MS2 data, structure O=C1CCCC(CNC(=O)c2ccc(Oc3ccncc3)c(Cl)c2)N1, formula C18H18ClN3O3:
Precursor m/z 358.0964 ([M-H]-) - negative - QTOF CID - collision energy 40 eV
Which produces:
<peaks>
94.030: 100% = C5H4NO-
204.022: 57% = C11H7ClNO-
150.012: 46% = C8H5ClN-
177.011: 29% = C10H6ClO-
178.008: 12% = C9H5ClNO-
168.045: 12% = C11H6NO-
118.030: 2% = C7H4NO-
</peaks>
